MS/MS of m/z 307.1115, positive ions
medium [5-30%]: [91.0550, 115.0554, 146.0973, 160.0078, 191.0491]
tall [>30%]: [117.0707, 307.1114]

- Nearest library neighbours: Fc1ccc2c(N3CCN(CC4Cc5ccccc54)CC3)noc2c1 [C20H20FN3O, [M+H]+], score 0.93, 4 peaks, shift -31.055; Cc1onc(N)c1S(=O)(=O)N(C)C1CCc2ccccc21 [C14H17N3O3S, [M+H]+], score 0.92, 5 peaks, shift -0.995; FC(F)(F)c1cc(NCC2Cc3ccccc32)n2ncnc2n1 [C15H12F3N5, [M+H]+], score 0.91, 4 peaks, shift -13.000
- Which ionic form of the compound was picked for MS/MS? [M+H]+
- Mass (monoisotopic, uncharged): 306.1038
- Formula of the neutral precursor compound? C15H18N2O3S
- Notable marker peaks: 91.0550 = benzyl/tropylium
- Detected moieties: sulfonamide; benzene ring
- Exam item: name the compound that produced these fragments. N-(2,3-dihydro-1H-inden-2-yl)-N,3,5-trimethyl-1,2-oxazole-4-sulfonamide
- 2D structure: Cc1noc(C)c1S(=O)(=O)N(C)C1Cc2ccccc2C1
- MS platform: Bruker timsTOF Pro 2
- Which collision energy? stepped 20/40/60 eV
- Collision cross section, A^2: 168.3
